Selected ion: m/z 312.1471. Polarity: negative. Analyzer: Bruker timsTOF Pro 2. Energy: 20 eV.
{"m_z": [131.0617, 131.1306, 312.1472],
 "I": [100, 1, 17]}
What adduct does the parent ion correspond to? [M-H]-. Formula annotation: C16H19N5O2. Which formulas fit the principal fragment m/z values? 131.0617 C8H7N2-. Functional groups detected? amide, benzene ring. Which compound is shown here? 3-(cyclobutylformamido)-N-[2-(1H-1,2,3-triazol-1-yl)phenyl]propanamide. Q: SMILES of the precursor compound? O=C(CCNC(=O)C1CCC1)Nc1ccccc1-n1ccnn1.
